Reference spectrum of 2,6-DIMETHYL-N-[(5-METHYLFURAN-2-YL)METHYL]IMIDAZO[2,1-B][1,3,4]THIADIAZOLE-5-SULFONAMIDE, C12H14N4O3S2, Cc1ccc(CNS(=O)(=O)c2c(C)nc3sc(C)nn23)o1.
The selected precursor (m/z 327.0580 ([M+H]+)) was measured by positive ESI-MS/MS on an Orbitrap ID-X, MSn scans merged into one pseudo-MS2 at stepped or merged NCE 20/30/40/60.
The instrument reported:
minor (0-5%)	56.979 70.982 327.058
intermediate (5-30%)	42.034 59.990 63.985 69.045 83.990 95.049 111.001 128.028 153.036
dominant (30-100%)	233.016
